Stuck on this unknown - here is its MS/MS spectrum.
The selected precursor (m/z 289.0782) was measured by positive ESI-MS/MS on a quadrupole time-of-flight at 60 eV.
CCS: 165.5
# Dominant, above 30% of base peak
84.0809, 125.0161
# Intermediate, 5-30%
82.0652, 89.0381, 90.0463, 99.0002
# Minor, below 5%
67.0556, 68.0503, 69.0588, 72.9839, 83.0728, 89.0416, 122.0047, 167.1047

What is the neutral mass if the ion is [M+H]+? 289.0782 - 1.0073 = 288.0709 Da.
Formula: C12H17ClN2O2S, +3.5 ppm, RDBE 5 (one of 53 candidates at 10 ppm).
Consistent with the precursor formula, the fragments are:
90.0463 C7H6+, loss of C5H12ClN2O2S
89.0381 C7H5+, loss of C5H13ClN2O2S
84.0809 C5H10N+, loss of C7H8ClNO2S; tetrahydropyridinium (piperidine type)
82.0652 C5H8N+, loss of C7H10ClNO2S
67.0556 C5H7+, loss of C7H11ClN2O2S
Output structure Cc1cc(Cl)ccc1S(=O)(=O)NC1CCNCC1, formula C12H17ClN2O2S.
